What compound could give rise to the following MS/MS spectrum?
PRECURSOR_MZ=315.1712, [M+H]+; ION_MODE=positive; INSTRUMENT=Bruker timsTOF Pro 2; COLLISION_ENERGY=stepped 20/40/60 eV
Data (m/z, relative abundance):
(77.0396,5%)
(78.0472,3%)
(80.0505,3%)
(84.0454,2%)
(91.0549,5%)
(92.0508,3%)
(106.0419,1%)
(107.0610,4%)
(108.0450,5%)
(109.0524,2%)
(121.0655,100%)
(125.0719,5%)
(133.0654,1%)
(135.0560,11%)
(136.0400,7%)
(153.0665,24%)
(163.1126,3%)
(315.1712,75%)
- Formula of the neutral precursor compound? C18H22N2O3
- Report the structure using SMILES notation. c1cc(OC)ccc1CCC(C)NC(=O)c1cc(C)nc(O)c1
